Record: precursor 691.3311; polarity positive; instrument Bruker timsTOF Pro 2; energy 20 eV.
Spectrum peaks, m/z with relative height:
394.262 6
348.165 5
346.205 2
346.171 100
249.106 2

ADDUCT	[2M+H]+
FORMULA	C17H23N5OS
NAME	4-{5-methyl-4-[2-(thiophen-3-yl)pyrrolidine-1-carbonyl]-1H-1,2,3-triazol-1-yl}piperidine
SMILES	Cc1c(C(=O)N2CCCC2c2ccsc2)nnn1C1CCNCC1
